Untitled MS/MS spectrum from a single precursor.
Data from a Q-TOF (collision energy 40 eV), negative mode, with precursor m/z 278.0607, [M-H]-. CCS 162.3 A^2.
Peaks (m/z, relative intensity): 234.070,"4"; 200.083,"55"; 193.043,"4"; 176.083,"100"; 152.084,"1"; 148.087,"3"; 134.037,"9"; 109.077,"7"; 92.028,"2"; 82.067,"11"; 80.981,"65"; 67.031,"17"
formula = C12H13N3O3S
smiles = CCCn1nccc1C(=O)Nc1cc(C(=O)O)cs1
